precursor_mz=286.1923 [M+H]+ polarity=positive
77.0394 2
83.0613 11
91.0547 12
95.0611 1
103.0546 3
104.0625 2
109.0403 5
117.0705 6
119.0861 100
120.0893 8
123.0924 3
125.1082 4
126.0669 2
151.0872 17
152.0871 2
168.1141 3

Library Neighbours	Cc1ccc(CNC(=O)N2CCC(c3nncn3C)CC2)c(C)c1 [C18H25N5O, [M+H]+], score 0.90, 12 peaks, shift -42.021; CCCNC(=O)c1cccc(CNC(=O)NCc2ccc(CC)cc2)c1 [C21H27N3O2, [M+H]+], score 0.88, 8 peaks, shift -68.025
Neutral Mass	285.1841
Formula	C17H23N3O
Fragments	151.0872 C8H11N2O+; 119.0861 C9H11+; 117.0705 C9H9+; 91.0547 C7H7+; 83.0613 C4H7N2+
Smiles	Cc1ccc(CNC(=O)c2c(C)n[nH]c2C(C)C)c(C)c1
Name	N-[(2,4-dimethylphenyl)methyl]-3-methyl-5-(propan-2-yl)-1H-pyrazole-4-carboxamide
Instrument	Bruker timsTOF Pro 2
Collision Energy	40 eV
Ccs	176.3
